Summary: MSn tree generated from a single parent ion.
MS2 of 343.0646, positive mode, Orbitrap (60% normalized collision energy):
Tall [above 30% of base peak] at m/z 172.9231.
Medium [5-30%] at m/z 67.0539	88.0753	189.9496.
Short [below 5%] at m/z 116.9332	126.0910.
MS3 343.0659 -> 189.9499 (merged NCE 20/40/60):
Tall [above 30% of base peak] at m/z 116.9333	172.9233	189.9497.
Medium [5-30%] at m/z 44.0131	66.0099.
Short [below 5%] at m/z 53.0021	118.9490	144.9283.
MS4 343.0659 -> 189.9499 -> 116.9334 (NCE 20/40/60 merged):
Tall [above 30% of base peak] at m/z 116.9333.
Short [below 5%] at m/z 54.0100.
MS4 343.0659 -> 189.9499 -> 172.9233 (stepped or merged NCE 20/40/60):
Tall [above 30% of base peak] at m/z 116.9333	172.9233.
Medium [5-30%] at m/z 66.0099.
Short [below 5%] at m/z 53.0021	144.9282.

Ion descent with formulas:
C14H20BrN2O3+ -(C9H15NO)-> C5H5BrNO2+ -(C2H3NO2)-> C3H2Br+
C14H20BrN2O3+ -(C9H15NO)-> C5H5BrNO2+ -(H3N)-> C5H2BrO2+
- Ionized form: [M+H]+
- What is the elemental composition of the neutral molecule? C14H19BrN2O3
- Structure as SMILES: O=C(NCC1(N2CCOCC2)CCC1)c1ccc(Br)o1
